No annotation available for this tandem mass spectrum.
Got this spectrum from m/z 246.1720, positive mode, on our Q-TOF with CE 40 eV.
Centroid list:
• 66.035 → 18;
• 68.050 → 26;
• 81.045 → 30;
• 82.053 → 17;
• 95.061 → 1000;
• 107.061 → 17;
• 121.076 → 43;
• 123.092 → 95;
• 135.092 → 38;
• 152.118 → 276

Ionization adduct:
[M+H]+
What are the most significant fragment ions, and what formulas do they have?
152.118 C8H14N3+; 135.092 C8H11N2+; 123.092 C7H11N2+; 121.076 C7H9N2+; 95.061 C5H7N2+
Deduce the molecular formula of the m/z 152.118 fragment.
C8H14N3+
Assigned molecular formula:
C13H19N5
Resolved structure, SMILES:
Cc1n[nH]cc1CNCC1CCc2nccn2C1
